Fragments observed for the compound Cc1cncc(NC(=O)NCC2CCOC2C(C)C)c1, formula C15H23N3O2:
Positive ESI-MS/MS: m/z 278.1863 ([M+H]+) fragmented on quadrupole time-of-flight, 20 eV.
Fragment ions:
High: 135.0561 [C7H7N2O+] 278.1871 [C15H24N3O2+] | Mid: 109.0767 [C6H9N2+] 109.1014 [C8H13+] 144.1389 [C8H18NO+] 152.0825 [C7H10N3O+] | Low: 126.1283 [C8H16N+] 127.1126 [C8H15O+] 164.0831 [C8H10N3O+]
CCS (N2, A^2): 175.5
